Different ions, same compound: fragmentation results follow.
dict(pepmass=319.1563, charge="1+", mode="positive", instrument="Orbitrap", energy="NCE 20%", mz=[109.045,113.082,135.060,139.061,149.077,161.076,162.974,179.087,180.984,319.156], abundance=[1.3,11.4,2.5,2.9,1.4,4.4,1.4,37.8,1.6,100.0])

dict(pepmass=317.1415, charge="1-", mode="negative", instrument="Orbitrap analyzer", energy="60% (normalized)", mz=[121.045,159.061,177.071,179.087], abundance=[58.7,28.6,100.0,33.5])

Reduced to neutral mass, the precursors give 318.1490 from 319.1563 as [M+H]+, 318.1488 from 317.1415 as [M-H]-.
Based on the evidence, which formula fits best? C16H19FN4O2
Write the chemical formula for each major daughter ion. from the [M-H]- precursor, 159.061 C11H8F-, 121.045 C8H6F-
Structure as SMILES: CCn1cnnc1NC(=O)C1(c2cccc(F)c2)CCOCC1
